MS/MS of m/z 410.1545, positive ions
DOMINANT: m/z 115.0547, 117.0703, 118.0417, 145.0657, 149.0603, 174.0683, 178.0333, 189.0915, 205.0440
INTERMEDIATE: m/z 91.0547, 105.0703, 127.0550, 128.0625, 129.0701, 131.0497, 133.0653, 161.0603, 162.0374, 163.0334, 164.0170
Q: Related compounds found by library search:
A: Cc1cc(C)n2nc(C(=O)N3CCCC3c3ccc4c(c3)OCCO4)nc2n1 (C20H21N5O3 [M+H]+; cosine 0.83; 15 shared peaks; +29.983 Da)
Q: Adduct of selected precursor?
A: [M+H]+
Q: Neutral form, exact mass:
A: 409.1460
Q: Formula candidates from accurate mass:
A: C19H30ClF2NS2 (-1.0 ppm), C22H23N3O3S (+3.0 ppm), C11H23ClF3N7O4 (+4.9 ppm), C15H30Cl2FNO6 (+9.3 ppm); 152 CHNOPSFCl formulas within 10 ppm
Q: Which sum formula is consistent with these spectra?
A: C22H23N3O3S
Q: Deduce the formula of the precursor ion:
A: C22H24N3O3S+
Q: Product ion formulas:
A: 205.0440 C10H9N2OS+; 189.0915 C12H13O2+; 149.0603 C9H9O2+
Q: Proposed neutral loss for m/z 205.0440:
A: C12H15NO2
Q: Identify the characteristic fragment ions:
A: 91.0547 = benzyl/tropylium
Q: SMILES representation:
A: O=c1[nH]c(CN2CCCC2c2ccc3c(c2)OCCO3)nc2sc3c(c12)CCC3
Q: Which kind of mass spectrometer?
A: Bruker timsTOF Pro 2
Q: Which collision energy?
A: 60 eV
Q: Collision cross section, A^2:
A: 195.2
